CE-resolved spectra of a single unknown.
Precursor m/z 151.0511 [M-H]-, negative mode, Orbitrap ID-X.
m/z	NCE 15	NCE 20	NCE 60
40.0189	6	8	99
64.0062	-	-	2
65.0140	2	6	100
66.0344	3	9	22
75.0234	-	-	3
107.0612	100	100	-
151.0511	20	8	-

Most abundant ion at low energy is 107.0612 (C6H7N2-); at high energy it is 65.0140 (C3HN2-).
Q: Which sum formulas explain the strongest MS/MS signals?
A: 107.0612 C6H7N2-; 65.0140 C3HN2-
Q: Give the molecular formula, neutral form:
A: C7H8N2O2
Q: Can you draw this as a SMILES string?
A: O=C(O)c1cc(C2CC2)[nH]n1
Q: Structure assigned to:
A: 3-cyclopropyl-1H-pyrazole-5-carboxylic acid
